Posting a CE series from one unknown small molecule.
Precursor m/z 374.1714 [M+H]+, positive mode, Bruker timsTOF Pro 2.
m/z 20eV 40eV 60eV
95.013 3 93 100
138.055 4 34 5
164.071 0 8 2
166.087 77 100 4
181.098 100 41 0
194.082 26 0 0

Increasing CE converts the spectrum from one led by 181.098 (C9H13N2O2+) to one led by 95.013 (C5H3O2+).
Note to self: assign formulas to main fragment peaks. 194.082 C10H12NO3+; 181.098 C9H13N2O2+; 166.087 C9H12NO2+; 138.055 C7H8NO2+; 95.013 C5H3O2+. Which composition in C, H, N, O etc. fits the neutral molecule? C19H23N3O5. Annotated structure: CC(C)C(NC(=O)c1ccco1)C(=O)N1CCN(C(=O)c2ccco2)CC1.
